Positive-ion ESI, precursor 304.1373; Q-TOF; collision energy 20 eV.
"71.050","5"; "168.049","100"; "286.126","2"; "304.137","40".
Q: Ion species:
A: [M+H]+
Q: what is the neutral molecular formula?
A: C17H21NO2S
Q: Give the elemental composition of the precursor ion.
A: C17H22NO2S+
Q: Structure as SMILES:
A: Cc1cc(C)c(C)c(OCc2csc(C3CCCO3)n2)c1
